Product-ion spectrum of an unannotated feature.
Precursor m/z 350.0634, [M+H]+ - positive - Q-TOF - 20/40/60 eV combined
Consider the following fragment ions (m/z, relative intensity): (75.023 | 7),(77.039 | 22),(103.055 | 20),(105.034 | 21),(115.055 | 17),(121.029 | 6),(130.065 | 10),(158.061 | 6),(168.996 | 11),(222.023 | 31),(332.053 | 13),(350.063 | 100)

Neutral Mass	349.0555
Fragments	332.053 C15H14N3O2S2+, 222.023 C10H8NO3S+, 168.996 C7H5O3S+, 105.034 C7H5O+, 77.039 C6H5+
Neutral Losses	H2O (water) to 332.053
Diagnostic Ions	105.034 = benzoyl, 77.039 = phenyl
Formula	C15H15N3O3S2
Rdbe	10
Name	N-(4,5-dimethyl-1,3-thiazol-2-yl)-3-[(prop-2-yn-1-yl)sulfamoyl]benzamide
Smiles	c1ccc(C(=O)Nc2nc(C)c(C)s2)cc1S(=O)(=O)NCC#C
